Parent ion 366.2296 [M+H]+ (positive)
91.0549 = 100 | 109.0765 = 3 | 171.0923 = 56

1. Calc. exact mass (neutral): 365.2216
2. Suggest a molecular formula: C21H27N5O
3. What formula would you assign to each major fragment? 171.0923 C11H11N2+, 91.0549 C7H7+
4. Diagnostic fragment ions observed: 91.0549 = benzyl/tropylium
5. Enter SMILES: c1(CNC2CCCOC2c2cnn(CC)c2)cnn(Cc2ccccc2)c1
6. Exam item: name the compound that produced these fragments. (2R,3S)-N-[(1-benzyl-1H-pyrazol-4-yl)methyl]-2-(1-ethyl-1H-pyrazol-4-yl)oxan-3-amine
7. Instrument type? Bruker timsTOF Pro 2
8. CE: 40 eV
9. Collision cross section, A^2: 190.2
